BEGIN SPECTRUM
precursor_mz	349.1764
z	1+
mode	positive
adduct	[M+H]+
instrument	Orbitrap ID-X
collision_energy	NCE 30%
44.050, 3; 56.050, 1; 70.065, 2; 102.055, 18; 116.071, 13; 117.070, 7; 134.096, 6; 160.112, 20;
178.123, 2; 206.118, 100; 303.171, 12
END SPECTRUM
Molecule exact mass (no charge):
348.1685
Formulas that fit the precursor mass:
C18H24N2O5 (+1.7 ppm), C16H29O6P (-3.0 ppm), C17H29ClO5 (-3.5 ppm); 28 CHNOPSFCl formulas within 5 ppm
Molecular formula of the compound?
C18H24N2O5
The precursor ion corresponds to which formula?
C18H25N2O5+
Which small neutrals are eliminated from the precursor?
CH2O2 (formic acid (or H2O + CO)) to 303.171
Name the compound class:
Carboxylic acids and derivatives / Amino acids, peptides, and analogues
Structure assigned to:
Enalaprilat
Structure, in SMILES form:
CC(NC(CCc1ccccc1)C(=O)O)C(=O)N1CCCC1C(=O)O
